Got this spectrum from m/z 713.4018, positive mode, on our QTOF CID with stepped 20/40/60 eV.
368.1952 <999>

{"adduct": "[2M+Na]+", "neutral_mass": "345.2052", "formula": "C19H27N3O3", "precursor_ion": "C38H54N6NaO6+", "fragments": "368.1952 C19H27N3NaO3+"}
